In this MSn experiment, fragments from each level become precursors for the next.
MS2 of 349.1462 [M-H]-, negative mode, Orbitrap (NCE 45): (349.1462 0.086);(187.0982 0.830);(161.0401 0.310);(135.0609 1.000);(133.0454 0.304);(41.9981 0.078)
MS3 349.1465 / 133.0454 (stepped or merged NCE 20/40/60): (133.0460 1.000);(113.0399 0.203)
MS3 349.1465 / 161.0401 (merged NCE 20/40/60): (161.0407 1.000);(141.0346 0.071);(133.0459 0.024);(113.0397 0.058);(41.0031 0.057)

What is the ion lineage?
C20H18FN4O-, minus C11H12N4O gives C9H6F-
Determine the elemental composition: C20H19FN4O
What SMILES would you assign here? Cc1cc(C)n(-c2ccc(NC(=O)C3CC3c3ccc(F)cc3)cn2)n1
